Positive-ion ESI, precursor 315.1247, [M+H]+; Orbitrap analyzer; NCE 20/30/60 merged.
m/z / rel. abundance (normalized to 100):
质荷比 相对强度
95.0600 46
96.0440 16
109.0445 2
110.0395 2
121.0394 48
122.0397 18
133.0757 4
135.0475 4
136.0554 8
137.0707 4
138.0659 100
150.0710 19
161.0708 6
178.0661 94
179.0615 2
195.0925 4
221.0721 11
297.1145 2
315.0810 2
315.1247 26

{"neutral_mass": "314.1179", "fragments": "178.0661 C10H9FNO+; 150.0710 C9H9FN+; 138.0659 C6H8N3O+; 121.0394 C6H5N2O+; 95.0600 C5H7N2+", "formula": "C16H15FN4O2", "smiles": "O=C(Nc1ccccn1)NC1CC(=O)N(c2ccc(F)cc2)C1"}
